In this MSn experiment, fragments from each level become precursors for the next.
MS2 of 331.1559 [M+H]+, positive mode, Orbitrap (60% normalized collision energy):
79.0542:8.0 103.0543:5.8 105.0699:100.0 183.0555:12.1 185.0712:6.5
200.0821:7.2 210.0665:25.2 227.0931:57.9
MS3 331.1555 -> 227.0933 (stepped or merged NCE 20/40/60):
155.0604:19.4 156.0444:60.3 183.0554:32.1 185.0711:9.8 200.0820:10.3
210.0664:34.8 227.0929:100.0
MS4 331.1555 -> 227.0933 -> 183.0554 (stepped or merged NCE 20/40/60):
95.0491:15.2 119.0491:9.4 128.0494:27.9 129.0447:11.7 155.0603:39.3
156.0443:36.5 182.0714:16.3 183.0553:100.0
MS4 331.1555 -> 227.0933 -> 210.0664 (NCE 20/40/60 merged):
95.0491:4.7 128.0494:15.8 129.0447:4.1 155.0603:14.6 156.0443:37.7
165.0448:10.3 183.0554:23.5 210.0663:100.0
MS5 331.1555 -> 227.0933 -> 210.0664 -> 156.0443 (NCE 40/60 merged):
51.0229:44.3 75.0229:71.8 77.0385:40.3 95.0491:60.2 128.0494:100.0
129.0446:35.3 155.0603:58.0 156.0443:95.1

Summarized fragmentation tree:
C20H19N4O+ -(C8H8)-> C12H11N4O+ -(CH4N2)-> C11H7N2O+
C20H19N4O+ -(C8H8)-> C12H11N4O+ -(H3N)-> C12H8N3O+ -(C2H2N2)-> C10H6NO+
formula: C20H18N4O
smiles: c1cc(-c2cc3c(NC(C)c4ccccc4)ncnc3[nH]2)ccc1O
